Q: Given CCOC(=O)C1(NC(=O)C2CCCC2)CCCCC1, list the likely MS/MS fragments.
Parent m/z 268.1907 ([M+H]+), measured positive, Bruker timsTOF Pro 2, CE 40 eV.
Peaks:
69.0699 351 C5H9+
81.0699 106 C6H9+
97.0648 27 C6H9O+
98.0966 999 C6H12N+
127.0759 99 C7H11O2+
155.1070 21 C9H15O2+
CCS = 162.7
